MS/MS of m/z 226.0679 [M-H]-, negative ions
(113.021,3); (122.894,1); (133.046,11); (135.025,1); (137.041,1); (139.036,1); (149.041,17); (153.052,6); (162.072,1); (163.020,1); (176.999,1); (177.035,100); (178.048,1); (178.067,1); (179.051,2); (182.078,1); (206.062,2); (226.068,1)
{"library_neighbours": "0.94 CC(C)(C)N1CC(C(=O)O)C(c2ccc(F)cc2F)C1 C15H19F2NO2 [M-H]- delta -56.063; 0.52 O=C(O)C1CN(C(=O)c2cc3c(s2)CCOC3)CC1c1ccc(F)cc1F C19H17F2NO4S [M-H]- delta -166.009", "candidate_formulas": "C8H18ClNO2S (+2.2 ppm), C11H11F2NO2 (-2.7 ppm), C7H18NO3PS (+3.0 ppm), C6H17N3O2S2 (-4.6 ppm); 6 CHNOPSFCl formulas within 5 ppm", "formula": "C11H11F2NO2", "smiles": "c1(C2CNCC2C(=O)O)ccc(F)cc1F", "name": "(3S,4R)-4-(2,4-DIFLUOROPHENYL)PYRROLIDINE-3-CARBOXYLIC ACID", "instrument": "Orbitrap ID-X", "collision_energy": "30% (normalized)"}
